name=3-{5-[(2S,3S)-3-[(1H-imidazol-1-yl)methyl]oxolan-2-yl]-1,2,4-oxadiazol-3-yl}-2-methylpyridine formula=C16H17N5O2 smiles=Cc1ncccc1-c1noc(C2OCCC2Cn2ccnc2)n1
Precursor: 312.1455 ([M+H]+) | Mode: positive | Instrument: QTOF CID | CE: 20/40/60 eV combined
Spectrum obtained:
312.1452 99% = C16H18N5O2+, 244.1091 55% = C13H14N3O2+, 160.0514 18% = C8H6N3O+, 151.0870 11% = C8H11N2O+, 146.0716 100% = C8H8N3+, 134.0717 44% = C7H8N3+, 118.0546 9% = C7H6N2+, 117.0458 61% = C7H5N2+, 107.0616 15% = C6H7N2+, 92.0496 54% = C6H6N+, 83.0493 10% = C5H7O+, 65.0387 7% = C5H5+
Ion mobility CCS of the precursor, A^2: 173.2
